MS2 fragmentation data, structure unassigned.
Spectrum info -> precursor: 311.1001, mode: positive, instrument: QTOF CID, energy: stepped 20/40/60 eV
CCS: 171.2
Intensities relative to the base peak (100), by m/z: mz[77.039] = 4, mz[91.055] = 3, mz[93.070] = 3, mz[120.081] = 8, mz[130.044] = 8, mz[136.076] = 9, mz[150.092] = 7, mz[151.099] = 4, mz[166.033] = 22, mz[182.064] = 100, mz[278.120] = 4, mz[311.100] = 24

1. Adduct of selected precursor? [M+H]+
2. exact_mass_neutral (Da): 310.0922
3. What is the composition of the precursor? C13H19N4OS2+
4. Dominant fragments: 182.064 C9H12NOS+, 166.033 C8H8NOS+, 136.076 C8H10NO+
5. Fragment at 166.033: C8H8NOS+
6. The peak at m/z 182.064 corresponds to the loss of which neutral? C4H7N3S
7. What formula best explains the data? C13H18N4OS2
8. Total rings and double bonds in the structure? 7
9. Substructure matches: methoxy, aniline nitrogen, thioether, pyridine
10. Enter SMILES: CCNc1nnc(SCc2ncc(C)c(OC)c2C)s1
